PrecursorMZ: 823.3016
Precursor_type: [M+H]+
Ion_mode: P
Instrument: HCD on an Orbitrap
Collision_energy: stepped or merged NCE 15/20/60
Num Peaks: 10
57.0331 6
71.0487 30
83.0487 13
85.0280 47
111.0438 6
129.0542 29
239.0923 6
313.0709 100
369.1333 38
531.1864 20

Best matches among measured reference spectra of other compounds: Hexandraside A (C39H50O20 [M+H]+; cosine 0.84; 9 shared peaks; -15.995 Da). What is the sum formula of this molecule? C39H50O19. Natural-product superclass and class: Shikimates and Phenylpropanoids / Flavonoids / Flavonols. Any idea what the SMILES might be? COc1ccc(-c2oc3c(CC=C(C)C)c(OC4OC(CO)C(O)C(O)C4O)cc(O)c3c(=O)c2OC2OC(C)C(O)C(O)C2OC2OC(C)C(O)C(O)C2O)cc1. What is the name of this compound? Epimedin C.
